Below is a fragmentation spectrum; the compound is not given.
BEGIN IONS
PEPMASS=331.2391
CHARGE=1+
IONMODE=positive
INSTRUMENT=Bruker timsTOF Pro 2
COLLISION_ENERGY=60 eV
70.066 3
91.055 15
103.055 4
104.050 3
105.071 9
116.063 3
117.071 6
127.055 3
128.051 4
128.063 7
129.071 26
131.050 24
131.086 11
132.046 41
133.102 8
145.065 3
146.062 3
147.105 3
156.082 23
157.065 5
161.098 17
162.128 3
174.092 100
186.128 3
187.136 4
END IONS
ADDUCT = [M+H]+
FORMULA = C20H30N2O2
SMILES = CC(C)(C)c1ccc(C2CCCN2C(=O)NCC2CCOC2)cc1
